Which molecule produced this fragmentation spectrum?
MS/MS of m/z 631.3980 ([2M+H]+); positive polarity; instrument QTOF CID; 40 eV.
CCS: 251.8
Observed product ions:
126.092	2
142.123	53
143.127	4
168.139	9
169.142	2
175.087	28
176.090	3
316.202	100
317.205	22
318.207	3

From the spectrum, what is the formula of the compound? C18H25N3O2. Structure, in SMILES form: CC(CC(=O)N1CCCCCC1)Nc1ccc2c(c1)C(=O)NC2.
